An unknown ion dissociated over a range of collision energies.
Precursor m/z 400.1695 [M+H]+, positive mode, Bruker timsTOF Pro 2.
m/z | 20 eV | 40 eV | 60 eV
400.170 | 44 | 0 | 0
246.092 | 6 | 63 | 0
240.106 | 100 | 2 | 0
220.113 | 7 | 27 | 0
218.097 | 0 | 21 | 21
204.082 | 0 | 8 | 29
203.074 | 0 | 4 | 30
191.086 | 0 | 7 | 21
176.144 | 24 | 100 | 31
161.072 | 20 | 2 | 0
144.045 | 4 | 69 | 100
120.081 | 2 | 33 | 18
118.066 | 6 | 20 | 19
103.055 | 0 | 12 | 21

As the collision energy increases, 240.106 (C12H18NO2S+) gives way to 144.045 (C9H6NO+) as the dominant ion.
1. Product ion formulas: 246.092 C17H12NO+, 240.106 C12H18NO2S+, 161.072 C9H9N2O+, 144.045 C9H6NO+, 120.081 C8H10N+, 118.066 C8H8N+, 103.055 C8H7+
2. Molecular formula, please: C21H25N3O3S
3. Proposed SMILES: CCN(CC)S(=O)(=O)c1ccc(C(C)NC(=O)c2cc3ccccc3[nH]2)cc1
